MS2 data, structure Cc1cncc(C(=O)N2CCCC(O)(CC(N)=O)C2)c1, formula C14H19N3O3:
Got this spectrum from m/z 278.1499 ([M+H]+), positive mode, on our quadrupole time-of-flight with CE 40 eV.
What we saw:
- ABUNDANT [over 30%]: 120.0449 92.0497
- LESS ABUNDANT [5 to 30%]: 219.1128 122.0603 96.0810
- LOW ABUNDANCE [up to 5%]: 65.0385
Collision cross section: 163.2
